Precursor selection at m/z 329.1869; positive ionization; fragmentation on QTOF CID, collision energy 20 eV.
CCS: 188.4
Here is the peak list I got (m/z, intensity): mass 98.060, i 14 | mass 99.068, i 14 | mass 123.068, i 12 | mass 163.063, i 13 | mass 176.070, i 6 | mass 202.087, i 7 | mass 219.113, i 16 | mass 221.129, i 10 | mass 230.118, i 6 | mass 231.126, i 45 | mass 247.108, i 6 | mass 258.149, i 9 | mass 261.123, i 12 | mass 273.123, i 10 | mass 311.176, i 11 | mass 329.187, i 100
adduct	[M+H]+
neutral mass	328.1787
precursor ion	C19H25N2O3+
formula	C19H24N2O3
rdbe	9
name	N-{2-methyl-4-[(1-methyl-2-oxopyrrolidin-3-yl)oxy]phenyl}-[1,1'-bi(cyclopropane)]-2-carboxamide
smiles	Cc1cc(OC2CCN(C)C2=O)ccc1NC(=O)C1CC1C1CC1
